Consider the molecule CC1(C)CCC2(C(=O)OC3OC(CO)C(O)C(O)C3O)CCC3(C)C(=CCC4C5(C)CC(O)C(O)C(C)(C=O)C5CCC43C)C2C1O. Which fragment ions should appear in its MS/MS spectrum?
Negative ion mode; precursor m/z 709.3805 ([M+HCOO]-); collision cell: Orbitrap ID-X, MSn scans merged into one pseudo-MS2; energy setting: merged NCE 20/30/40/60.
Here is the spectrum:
+++ above 30% of base peak: m/z 501.3197
++ 5-30%: m/z 59.0133	207.0502	421.3105	457.3292
+ below 5%: m/z 73.0292	709.3804
